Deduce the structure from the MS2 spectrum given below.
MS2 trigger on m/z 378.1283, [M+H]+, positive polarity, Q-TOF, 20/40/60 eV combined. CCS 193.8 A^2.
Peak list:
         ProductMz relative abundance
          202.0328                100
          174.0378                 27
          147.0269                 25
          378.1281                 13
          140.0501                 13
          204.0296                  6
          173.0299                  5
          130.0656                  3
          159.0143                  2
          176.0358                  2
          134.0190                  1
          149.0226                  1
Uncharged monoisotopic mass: 377.1198. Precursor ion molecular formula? C21H20N3O2S+. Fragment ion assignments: 202.0328 C11H8NOS+, 174.0378 C10H8NS+, 173.0299 C10H7NS+, 140.0501 C10H6N+, 130.0656 C9H8N+. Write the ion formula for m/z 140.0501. C10H6N+. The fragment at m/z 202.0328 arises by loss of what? C10H12N2O. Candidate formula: C21H19N3O2S. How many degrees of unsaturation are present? 14. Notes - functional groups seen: amide; lactam; benzene ring; pyridine; thiophene. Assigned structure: Cc1nc(-c2cccs2)ccc1C(=O)Nc1ccccc1N1CCCC1=O. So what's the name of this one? 2-methyl-N-[2-(2-oxopyrrolidin-1-yl)phenyl]-6-(thiophen-2-yl)pyridine-3-carboxamide.
